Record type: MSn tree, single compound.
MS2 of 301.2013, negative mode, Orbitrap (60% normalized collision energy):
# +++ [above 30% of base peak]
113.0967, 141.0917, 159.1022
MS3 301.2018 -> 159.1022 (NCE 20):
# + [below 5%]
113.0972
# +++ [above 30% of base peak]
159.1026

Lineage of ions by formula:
C16H29O5- -(C8H14O2)-> C8H15O3-
{"adduct": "[M-H]-", "formula": "C16H30O5", "name": "Gemcabene", "smiles": "CC(C)(CCCCOCCCCC(C)(C)C(=O)O)C(=O)O"}
